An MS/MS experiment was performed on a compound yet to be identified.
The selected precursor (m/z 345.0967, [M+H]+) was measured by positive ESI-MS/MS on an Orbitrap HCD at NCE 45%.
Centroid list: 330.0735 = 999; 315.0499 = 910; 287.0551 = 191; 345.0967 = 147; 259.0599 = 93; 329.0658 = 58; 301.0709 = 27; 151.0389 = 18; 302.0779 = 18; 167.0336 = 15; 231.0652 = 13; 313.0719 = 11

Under [M+H]+, neutral M equals 345.0967 - 1.0073 = 344.0894 Da.
Mass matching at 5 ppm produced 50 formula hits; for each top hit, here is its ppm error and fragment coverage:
C12H9FN10O2 +0.1 ppm, 98%
C16H18F2O4S +0.1 ppm, 100%
C18H16O7 -0.5 ppm, 100%
Rather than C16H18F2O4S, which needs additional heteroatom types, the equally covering C18H16O7 is selected (-0.5 ppm, RDBE 11).
Fragment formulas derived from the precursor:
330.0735 C17H14O7+, loss of a methyl radical (CH3)
329.0658 C17H13O7+, loss of CH4
315.0499 C16H11O7+, loss of C2H6
287.0551 C15H11O6+, loss of C3H6O
Which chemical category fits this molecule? Phenylpropanoids and polyketides > Flavonoids
Our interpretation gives Ayanin (C18H16O7): O(C)c1ccc(-c2oc3cc(OC)cc(O)c3c(=O)c2OC)cc1O
